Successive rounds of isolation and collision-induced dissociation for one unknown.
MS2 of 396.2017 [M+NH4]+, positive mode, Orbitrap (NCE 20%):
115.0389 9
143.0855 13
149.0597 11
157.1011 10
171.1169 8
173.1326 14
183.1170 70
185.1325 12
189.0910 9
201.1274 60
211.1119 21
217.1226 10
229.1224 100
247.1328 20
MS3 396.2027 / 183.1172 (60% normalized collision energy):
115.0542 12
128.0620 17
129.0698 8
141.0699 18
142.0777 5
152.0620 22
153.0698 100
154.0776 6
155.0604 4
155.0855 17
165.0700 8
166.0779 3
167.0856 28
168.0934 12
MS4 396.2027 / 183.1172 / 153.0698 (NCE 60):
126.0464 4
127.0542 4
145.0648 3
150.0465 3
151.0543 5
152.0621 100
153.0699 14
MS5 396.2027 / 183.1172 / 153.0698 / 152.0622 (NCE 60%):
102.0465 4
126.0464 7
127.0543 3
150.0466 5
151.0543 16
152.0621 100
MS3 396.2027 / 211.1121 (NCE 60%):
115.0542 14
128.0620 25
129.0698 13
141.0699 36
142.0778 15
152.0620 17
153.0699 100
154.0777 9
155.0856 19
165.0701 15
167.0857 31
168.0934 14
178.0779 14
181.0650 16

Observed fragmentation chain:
C20H30NO7+, minus C6H15NO7 gives C14H15+, minus C2H6 gives C12H9+, minus H gives C12H8+
C20H30NO7+, minus C5H15NO6 gives C15H15O+
- Chemical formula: C20H26O7
- What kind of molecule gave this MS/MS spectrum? Prenol lipids / Terpene lactones
- Inferred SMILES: C=C(C(=O)OC1CC(C)=CCCC(CO)=CC2OC(=O)C(=C)C21)C(O)CO
- Compound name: cnicin
- Most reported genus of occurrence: Centaurea
